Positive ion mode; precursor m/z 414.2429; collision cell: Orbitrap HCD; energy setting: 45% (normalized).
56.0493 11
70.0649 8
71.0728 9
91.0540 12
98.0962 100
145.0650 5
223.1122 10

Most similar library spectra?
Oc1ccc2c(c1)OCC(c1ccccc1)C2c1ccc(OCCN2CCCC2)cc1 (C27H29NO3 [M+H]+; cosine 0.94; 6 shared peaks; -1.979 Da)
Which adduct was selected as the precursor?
[M+H]+
Monoisotopic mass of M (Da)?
413.2355
Formulas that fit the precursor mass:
C28H31NO2 (+0.3 ppm), C18H40NO5PS (-2.1 ppm), C25H32FNO3 (-2.4 ppm); 34 CHNOPSFCl formulas within 5 ppm
Neutral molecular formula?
C28H31NO2
Assigned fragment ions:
223.1122 C16H15O+; 145.0650 C10H9O+; 98.0962 C6H12N+; 91.0540 C7H7+; 71.0728 C4H9N+; 70.0649 C4H8N+; 56.0493 C3H6N+
What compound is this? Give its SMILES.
Oc1ccc2c(c1)CCC(c1ccccc1)C2c1ccc(OCCN2CCCC2)cc1
Which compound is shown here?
Lasofoxifene
